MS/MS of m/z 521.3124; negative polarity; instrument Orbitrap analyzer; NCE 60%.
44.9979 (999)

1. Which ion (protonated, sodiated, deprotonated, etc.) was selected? [M+HCOO]-
2. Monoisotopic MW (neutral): 476.3138
3. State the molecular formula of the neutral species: C28H44O6
4. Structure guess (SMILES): C=C(CC(O)C(C)(O)C1CCC2(O)C3=CC(=O)C4CC(O)C(O)CC4(C)C3CCC12C)C(C)C
5. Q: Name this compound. Ergosta-7,24(28)-dien-6-one, 2,3,14,20,22-pentahydroxy-, (2beta,3beta,5beta,22R)-
6. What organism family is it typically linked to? Polyporaceae
